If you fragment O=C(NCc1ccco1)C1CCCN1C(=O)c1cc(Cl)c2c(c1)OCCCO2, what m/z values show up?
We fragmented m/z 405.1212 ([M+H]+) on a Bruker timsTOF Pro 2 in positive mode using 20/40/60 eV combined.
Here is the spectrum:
308.0686:27[C15H15ClNO4+] 280.0738:29[C14H15ClNO3+] 211.0162:100[C10H8ClO3+] 182.9845:10[C8H4ClO3+] 170.9849:7[C7H4ClO3+] 154.9897:4[C7H4ClO2+] 81.0334:6[C5H5O+]
CCS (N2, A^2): 201.3
